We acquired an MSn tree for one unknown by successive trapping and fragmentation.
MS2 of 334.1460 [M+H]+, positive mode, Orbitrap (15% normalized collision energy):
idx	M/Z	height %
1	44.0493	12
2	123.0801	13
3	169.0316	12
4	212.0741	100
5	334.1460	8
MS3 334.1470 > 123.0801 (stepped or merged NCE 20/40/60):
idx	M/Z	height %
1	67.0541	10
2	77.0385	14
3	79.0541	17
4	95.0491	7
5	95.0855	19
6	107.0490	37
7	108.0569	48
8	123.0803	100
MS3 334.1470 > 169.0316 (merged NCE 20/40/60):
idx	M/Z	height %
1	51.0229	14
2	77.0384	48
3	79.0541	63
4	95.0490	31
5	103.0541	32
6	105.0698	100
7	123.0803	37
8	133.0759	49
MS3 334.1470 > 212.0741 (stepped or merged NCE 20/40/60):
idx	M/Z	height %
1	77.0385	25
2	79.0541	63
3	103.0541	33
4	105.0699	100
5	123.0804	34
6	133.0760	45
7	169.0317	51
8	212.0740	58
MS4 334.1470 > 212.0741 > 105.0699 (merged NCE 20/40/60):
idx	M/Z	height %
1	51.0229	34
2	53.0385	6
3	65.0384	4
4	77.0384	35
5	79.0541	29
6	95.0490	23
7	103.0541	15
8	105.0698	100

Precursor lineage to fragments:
C18H24NO3S+ -(C10H13NO2S)-> C8H11O+
C18H24NO3S+ -(C10H15NO)-> C8H9O2S+
C18H24NO3S+ -(C8H10O)-> C10H14NO2S+ -(C2H5NO2S)-> C8H9+
1. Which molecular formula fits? C18H23NO3S
2. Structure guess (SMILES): Cc1cc(C)cc(OCCNS(=O)(=O)c2ccc(C)c(C)c2)c1
